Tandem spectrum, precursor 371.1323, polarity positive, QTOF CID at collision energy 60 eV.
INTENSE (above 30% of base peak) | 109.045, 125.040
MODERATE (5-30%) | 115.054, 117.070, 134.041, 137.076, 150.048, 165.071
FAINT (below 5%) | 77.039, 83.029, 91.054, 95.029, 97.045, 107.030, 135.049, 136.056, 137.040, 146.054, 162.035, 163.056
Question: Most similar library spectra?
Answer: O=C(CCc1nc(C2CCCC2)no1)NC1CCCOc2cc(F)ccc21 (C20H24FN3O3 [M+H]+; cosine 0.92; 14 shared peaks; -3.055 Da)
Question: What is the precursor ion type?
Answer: [M+H]+
Question: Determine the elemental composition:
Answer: C19H16F2N4O2
Question: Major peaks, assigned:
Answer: 165.071 C10H10FO+, 137.076 C9H10F+, 134.041 C8H5FN+, 125.040 C7H6FO+, 117.070 C9H9+, 115.054 C9H7+, 109.045 C7H6F+, 97.045 C6H6F+
Question: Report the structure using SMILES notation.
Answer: O=C(NC1CCCOc2cc(F)ccc21)c1cn(-c2ccc(F)cc2)nn1
Question: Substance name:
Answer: N-(8-fluoro-2,3,4,5-tetrahydro-1-benzoxepin-5-yl)-1-(4-fluorophenyl)-1H-1,2,3-triazole-4-carboxamide
